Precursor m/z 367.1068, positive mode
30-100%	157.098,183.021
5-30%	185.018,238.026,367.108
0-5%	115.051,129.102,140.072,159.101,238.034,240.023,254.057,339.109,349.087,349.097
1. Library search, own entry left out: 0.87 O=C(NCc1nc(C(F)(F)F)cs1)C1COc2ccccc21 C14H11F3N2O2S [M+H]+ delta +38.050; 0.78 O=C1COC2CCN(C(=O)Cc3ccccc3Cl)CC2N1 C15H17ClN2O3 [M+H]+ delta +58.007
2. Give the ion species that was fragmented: [M+H]+
3. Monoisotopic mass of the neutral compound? 366.0982
4. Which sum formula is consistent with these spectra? C17H19ClN2O5
5. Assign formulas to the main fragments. 238.026 C11H9ClNO3+, 183.021 C9H8ClO2+, 157.098 C7H13N2O2+, 115.051 C4H7N2O2+
6. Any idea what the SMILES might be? CC(C)N1C(=O)CC(NC(=O)Cc2cc(Cl)c3c(c2)OCCO3)C1=O
7. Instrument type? Bruker timsTOF Pro 2
8. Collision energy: 20 eV
9. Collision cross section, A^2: 188.6
